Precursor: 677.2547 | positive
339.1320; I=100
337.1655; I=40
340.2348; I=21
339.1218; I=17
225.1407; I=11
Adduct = [2M+H]+
Formula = C17H17F3N2O2
Fragments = 339.1320 C17H18F3N2O2+
Instrument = Bruker timsTOF Pro 2
Collision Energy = 40 eV
Ccs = 249.3
